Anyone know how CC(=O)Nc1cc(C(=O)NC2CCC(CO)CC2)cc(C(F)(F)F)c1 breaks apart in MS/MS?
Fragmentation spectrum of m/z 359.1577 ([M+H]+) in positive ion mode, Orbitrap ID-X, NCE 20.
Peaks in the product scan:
intense	359.1570 [C17H22F3N2O3+], 247.0689 [C10H10F3N2O2+], 230.0424 [C10H7F3NO2+], 95.0853 [C7H11+]
moderate	341.1464 [C17H20F3N2O2+], 265.0791, 192.0452 [C10H7FNO2+]
